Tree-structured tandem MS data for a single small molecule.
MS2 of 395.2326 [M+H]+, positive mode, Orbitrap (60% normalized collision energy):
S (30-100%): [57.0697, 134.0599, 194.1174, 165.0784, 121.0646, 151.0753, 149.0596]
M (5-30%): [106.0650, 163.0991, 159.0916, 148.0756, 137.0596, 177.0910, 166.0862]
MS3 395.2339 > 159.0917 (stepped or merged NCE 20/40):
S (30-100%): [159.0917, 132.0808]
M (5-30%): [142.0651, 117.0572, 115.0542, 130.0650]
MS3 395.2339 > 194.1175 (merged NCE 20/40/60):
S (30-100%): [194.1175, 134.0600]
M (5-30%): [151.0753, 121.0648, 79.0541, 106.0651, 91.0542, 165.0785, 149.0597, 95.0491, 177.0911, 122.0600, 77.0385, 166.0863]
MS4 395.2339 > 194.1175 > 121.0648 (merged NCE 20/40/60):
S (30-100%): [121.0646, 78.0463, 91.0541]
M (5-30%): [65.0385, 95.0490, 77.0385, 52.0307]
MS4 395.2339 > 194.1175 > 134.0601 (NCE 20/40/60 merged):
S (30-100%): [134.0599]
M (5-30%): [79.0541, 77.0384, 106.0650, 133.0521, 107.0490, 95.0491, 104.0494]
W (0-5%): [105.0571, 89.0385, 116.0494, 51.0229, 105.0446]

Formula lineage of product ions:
C24H31N2O3+ -(C14H20O3)-> C10H11N2+
C24H31N2O3+ -(C13H15NO)-> C11H16NO2+ -(C3H7NO)-> C8H9O+
C24H31N2O3+ -(C13H15NO)-> C11H16NO2+ -(C3H8O)-> C8H8NO+
FORMULA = C24H30N2O3
SMILES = CCOc1ccc(C(CNC(=O)CC(C)C)c2c[nH]c3ccccc23)cc1OC
